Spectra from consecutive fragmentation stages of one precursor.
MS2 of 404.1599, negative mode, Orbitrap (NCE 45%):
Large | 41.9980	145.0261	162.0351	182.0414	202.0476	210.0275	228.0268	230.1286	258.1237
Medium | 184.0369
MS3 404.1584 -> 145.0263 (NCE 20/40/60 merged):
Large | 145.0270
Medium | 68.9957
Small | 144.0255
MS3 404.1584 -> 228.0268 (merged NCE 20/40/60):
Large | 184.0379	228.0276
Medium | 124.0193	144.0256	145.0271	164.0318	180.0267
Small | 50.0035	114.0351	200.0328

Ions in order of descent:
C21H21F3N3O2- -(C14H17N3O2)-> C7H4F3-
Q: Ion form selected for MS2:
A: [M-H]-
Q: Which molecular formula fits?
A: C21H22F3N3O2
Q: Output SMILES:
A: c1ccc(CN2CCC(NC(=O)CNC(=O)c3cccc(C(F)(F)F)c3)C2)cc1
